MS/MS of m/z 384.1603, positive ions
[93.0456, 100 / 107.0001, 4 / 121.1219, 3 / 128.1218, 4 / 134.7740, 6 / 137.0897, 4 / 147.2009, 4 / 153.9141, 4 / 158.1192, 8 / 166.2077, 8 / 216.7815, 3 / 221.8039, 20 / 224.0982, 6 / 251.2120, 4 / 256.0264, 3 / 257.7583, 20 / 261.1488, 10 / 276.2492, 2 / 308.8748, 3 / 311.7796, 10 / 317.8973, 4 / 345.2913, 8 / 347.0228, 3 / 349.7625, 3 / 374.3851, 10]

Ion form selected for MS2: [M+H]+. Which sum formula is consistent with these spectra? C18H21N7OS. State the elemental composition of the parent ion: C18H22N7OS+. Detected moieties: amide, pyrrolidine, thiophene. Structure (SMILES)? Cc1cscc1C(=O)NCC12CCCC1CN(c1ccc3nnnn3n1)C2. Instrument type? Bruker timsTOF Pro 2. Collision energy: 40 eV. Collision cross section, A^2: 210.4.
